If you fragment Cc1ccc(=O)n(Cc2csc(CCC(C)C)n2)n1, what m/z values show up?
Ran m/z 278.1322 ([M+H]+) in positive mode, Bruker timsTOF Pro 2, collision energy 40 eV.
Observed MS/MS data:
1) [70.9967,34]
2) [79.0558,3]
3) [81.0713,12]
4) [98.0977,11]
5) [112.0227,78] "C5H6NS+"
6) [125.0302,34] "C6H7NS+"
7) [134.0979,3]
8) [168.0851,100] "C9H14NS+"
